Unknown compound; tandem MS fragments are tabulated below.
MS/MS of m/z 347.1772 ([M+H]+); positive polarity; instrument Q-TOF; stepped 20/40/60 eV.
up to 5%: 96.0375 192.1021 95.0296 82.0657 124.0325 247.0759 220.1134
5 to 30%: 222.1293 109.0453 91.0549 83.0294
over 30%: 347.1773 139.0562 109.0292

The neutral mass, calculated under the [M+H]+ assumption, is 347.1772 - 1.0073 = 346.1699 Da.
Accurate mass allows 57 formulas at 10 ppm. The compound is C19H23FN2O3 (+1.9 ppm, 9 rings plus double bonds).
Assign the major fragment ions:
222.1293 C13H17FNO+, loss of C6H7NO2
139.0562 C8H8FO+, loss of C11H16N2O2
109.0453 C7H6F+, loss of C12H18N2O3; fluorobenzyl
96.0375 C6H5F+, loss of C13H19N2O3
83.0294 C5H4F+, loss of C14H20N2O3
Cleavage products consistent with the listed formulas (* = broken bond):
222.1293 *C1CCN(Cc2cc(F)cc(OC)c2)CC1
139.0562 *Cc1cc(F)cc(OC)c1
109.0453 *Cc1cc(*)cc(F)c1
96.0375 *c1cc(*)cc(F)c1
On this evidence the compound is N-{1-[(3-fluoro-5-methoxyphenyl)methyl]piperidin-4-yl}-2-methylfuran-3-carboxamide (C19H23FN2O3), SMILES C1CC(NC(=O)c2ccoc2C)CCN1Cc1cc(F)cc(OC)c1.
